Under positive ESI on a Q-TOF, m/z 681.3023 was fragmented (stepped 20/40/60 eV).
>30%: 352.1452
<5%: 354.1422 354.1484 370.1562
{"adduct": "[2M+Na]+", "neutral_mass": "329.1562", "formula": "C18H23N3OS", "precursor_ion": "C36H46N6NaO2S2+", "fragments": "352.1452 C18H23N3NaOS+"}
